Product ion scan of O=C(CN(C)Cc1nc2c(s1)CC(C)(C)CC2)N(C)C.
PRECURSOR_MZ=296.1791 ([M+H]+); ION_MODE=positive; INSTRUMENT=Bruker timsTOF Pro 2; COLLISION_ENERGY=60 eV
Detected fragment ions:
major (> 30 %): [125.030, 137.030, 150.038, 164.053, 165.061, 180.085]
moderate (5–30 %): [91.055, 97.011, 105.070, 111.027, 112.022, 132.082, 136.022, 151.045, 152.053]
